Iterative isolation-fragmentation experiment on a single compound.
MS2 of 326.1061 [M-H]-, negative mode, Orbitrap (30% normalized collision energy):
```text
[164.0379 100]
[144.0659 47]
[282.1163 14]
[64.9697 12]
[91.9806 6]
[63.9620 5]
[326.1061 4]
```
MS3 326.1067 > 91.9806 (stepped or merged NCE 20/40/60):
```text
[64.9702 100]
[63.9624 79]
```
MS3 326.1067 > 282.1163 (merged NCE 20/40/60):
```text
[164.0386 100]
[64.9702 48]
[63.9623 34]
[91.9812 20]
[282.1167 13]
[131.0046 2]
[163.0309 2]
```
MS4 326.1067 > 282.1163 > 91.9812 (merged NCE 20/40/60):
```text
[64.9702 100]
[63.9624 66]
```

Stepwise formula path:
C15H20NO5S- -(C14H18O3)-> CH2NO2S-
C15H20NO5S- -(CO2)-> C14H20NO3S- -(C13H18O)-> CH2NO2S-
Give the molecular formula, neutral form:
C15H21NO5S
Top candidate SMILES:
COC1(C(=O)O)CCN(S(=O)(=O)Cc2c(C)cccc2C)C1
